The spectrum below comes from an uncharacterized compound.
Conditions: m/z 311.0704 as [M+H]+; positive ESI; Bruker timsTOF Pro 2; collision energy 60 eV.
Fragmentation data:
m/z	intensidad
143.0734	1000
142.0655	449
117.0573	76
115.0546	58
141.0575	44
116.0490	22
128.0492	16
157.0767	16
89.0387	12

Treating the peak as [M+H]+ leaves a neutral of 311.0704 - 1.0073 = 310.0631 Da.
Note: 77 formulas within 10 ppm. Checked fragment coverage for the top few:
C11H8F2N6O3 +1.7 ppm, 100%
C14H10N6OS -1.8 ppm, 100%
C13H14N2O5S +2.5 ppm, 100%
Coverage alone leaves C13H14N2O5S and C11H8F2N6O3 tied. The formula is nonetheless C13H14N2O5S (+2.5 ppm, RDBE 8).
My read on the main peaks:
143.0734 C10H9N+, loss of C3H6NO5S
142.0655 C10H8N+, loss of C3H7NO5S
Solution: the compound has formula C13H14N2O5S and SMILES Cc1ccc(S(=O)(=O)NCC(O)C(=O)O)c2cccnc12.
